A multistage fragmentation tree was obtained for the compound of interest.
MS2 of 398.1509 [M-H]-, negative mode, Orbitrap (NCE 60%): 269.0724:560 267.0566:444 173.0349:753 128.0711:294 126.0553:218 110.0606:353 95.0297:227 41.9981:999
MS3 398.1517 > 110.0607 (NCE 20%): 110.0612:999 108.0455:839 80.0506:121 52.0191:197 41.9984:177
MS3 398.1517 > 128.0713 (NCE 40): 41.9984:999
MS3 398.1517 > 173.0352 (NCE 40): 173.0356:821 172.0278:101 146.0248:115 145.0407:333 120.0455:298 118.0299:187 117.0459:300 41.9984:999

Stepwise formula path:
C21H21FN3O4- -(C15H13FN2O3)-> C6H8NO-
C21H21FN3O4- -(C15H11FN2O2)-> C6H10NO2-
C21H21FN3O4- -(C12H16FNO2)-> C9H5N2O2-
Formula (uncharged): C21H22FN3O4. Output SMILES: NC(=O)C1(CNC(=O)c2cccc(NC(=O)c3ccc(F)cc3)c2)CCOCC1.
